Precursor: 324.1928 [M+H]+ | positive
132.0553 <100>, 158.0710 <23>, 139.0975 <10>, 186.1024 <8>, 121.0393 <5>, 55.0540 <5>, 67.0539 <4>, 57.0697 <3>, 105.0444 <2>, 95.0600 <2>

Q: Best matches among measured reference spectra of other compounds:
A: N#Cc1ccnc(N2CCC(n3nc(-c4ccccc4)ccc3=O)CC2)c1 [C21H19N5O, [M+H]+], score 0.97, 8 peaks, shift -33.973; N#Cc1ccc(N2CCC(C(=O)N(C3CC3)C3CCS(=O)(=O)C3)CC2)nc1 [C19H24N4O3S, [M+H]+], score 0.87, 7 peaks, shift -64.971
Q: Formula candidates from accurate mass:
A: C17H21N7 (-1.0 ppm), C14H30NO5P (-2.0 ppm), C14H22FN7O (-4.5 ppm); 12 CHNOPSFCl formulas within 5 ppm
Q: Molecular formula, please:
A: C17H21N7
Q: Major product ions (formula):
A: 186.1024 C11H12N3+, 158.0710 C9H8N3+, 139.0975 C6H11N4+, 132.0553 C7H6N3+, 67.0539 C5H7+, 55.0540 C4H7+
Q: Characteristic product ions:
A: 57.0697 = butyl cation
Q: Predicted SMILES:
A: CN(C)c1cc(NC2CCN(c3cc(C#N)ccn3)CC2)ncn1
Q: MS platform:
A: Orbitrap ID-X
Q: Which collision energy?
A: 60% (normalized)
